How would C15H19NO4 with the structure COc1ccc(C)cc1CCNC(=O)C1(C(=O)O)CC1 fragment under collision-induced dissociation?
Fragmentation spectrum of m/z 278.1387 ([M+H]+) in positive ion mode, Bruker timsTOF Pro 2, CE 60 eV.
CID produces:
LARGE, >30%: 91.0544 [C7H7+] 117.0702 [C9H9+] | MEDIUM, 5-30%: 77.0388 [C6H5+] 93.0704 [C7H9+] 103.0545 [C8H7+] 104.0619 [C8H8+] 105.0696 [C8H9+] 115.0550 [C9H7+] 119.0492 [C8H7O+] 119.0857 [C9H11+] 133.0652 [C9H9O+] 134.0728 [C9H10O+]
